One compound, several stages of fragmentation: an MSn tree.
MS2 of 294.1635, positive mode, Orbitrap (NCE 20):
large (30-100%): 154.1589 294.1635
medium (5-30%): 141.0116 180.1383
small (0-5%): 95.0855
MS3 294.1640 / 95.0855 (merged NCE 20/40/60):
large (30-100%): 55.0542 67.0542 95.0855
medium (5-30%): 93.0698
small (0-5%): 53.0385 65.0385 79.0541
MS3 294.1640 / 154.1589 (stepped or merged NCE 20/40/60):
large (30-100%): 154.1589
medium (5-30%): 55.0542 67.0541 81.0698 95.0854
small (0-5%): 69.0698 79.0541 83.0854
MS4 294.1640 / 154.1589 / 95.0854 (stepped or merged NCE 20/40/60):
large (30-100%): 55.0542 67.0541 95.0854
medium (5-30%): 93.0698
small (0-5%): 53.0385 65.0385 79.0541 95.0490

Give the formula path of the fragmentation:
C15H24N3OS+, minus C8H13N3OS gives C7H11+
C15H24N3OS+, minus C5H4N2OS gives C10H20N+, minus C3H9N gives C7H11+
- How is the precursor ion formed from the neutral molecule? [M+H]+
- So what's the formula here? C15H23N3OS
- Enter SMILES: Cc1csc(NC(=O)N2CCCC3(CCCCC3)C2)n1
- Name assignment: N-(4-methyl-1,3-thiazol-2-yl)-2-azaspiro[5.5]undecane-2-carboxamide
